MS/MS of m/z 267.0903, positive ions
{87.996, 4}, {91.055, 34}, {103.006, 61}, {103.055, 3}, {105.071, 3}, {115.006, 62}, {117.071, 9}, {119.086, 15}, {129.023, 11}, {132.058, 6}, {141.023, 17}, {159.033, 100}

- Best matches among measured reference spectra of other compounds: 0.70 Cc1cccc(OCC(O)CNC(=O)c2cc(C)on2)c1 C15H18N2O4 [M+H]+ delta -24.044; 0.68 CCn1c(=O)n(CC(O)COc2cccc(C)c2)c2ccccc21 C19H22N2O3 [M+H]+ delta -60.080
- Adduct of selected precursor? [M+H]+
- Top-ranked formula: C13H15ClN2O2
- double_bond_equivalents: 7
- Which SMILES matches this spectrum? Cc1cccc(OCC(O)Cn2cc(Cl)cn2)c1
- MS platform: Bruker timsTOF Pro 2
- Energy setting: 40 eV
- Collision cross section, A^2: 161.7
